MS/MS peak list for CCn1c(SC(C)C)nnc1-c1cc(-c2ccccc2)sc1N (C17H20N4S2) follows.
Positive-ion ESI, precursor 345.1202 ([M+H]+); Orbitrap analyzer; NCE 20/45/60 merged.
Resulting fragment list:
75.0009 <2>
103.0321 <2>
174.0370 <2> C10H8NS+
189.0477 <3>
199.0321 <4>
200.0400 <6>
201.0479 <8>
213.0480 <3>
242.0618 <21> C12H10N4S+
274.0340 <41> C12H10N4S2+
275.0418 <17> C12H11N4S2+
303.0732 <65> C14H15N4S2+
345.1201 <100> C17H21N4S2+
